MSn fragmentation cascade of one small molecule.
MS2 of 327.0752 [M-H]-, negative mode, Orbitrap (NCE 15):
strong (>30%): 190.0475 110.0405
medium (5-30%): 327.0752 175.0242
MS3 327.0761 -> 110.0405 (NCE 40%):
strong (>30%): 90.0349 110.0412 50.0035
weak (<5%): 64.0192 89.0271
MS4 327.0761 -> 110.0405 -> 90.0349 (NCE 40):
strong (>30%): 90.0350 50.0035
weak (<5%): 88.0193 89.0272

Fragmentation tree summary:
C15H11F4N2O2- -(C9H6F3NO2)-> C6H5FN- -(FH)-> C6H4N-
formula: C15H12F4N2O2
smiles: c1ccc(F)c(NC(=O)Nc2cc(C(F)(F)F)ccc2OC)c1
